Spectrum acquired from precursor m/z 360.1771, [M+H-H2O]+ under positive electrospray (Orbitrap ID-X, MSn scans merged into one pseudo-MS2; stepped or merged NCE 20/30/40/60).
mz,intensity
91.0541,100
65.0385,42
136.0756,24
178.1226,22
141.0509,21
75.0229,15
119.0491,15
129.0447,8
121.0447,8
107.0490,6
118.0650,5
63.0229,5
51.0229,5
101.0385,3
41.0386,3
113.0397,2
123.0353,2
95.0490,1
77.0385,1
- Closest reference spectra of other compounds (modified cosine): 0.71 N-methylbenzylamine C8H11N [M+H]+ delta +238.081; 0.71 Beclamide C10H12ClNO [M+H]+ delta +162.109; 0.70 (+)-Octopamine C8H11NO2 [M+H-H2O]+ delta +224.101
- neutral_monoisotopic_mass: 377.1803
- MolecularFormula: C21H25F2NO3
- Output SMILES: c1cc(OC(C)C)ccc1C(O)CNC(=O)CC(C)c1ccc(F)cc1F
